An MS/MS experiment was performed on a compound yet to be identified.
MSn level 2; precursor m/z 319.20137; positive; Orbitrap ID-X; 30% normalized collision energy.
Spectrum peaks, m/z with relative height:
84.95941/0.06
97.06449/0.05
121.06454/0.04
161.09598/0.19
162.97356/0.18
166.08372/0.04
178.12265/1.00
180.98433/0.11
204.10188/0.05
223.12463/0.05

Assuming [M+H]+, what neutral mass results? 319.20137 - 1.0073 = 318.1941 Da.
5 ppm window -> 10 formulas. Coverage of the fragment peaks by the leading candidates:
C18H26N2O3 -0.8 ppm, 75%
C12H27N6O2P +2.5 ppm, 61%
C11H26N8OS -2.9 ppm, 61%
C11H23FN8O2 +4.1 ppm, 64%
Top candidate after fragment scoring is C18H26N2O3 at -0.8 ppm with RDBE 7.
So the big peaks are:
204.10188 C12H14NO2+, loss of C6H13NO
178.12265 C11H16NO+, loss of C7H11NO2
161.09598 C11H13O+, loss of C7H14N2O2
121.06454 C8H9O+, loss of C10H18N2O2
97.06449 C6H9O+, loss of C12H18N2O2
We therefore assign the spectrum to COc1ccccc1C1CCN(C(=O)NC2CCC(O)CC2)C1, a compound of formula C18H26N2O3.
